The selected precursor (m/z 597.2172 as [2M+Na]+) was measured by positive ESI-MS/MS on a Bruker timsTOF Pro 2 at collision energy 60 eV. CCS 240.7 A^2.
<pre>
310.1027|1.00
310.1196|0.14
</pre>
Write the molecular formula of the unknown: C14H16F3NO2.
